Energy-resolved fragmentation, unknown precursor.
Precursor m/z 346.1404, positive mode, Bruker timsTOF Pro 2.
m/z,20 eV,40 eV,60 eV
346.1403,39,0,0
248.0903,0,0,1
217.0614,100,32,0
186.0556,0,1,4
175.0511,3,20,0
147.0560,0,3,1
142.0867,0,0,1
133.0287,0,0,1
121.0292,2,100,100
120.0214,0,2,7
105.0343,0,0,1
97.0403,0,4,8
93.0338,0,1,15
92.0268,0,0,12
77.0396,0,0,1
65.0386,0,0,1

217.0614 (C11H9N2O3+) is most intense at low collision energy but is overtaken by 121.0292 (C7H5O2+) at high collision energy.
Question: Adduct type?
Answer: [M+H]+
Question: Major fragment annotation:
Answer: 217.0614 C11H9N2O3+, 175.0511 C9H7N2O2+, 121.0292 C7H5O2+, 93.0338 C6H5O+
Question: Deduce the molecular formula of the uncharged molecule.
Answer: C17H19N3O5
Question: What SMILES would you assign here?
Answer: Cc1nc(COc2ccccc2C(=O)N2CCC(C(=O)O)CC2)no1
